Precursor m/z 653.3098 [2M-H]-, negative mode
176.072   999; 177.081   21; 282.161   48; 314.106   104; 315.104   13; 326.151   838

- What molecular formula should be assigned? C18H21N3O3
- Assign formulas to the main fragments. 326.151 C18H20N3O3-; 282.161 C17H20N3O-; 176.072 C10H10NO2-
- Annotated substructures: carboxylic acid, amide, benzene ring, pyrazole
- What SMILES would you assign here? Cc1nn(C)c(C)c1CC(=O)N1Cc2ccccc2CC1C(=O)O
- Instrument: Bruker timsTOF Pro 2
- Energy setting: stepped 20/40/60 eV
- Collision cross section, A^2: 247.7
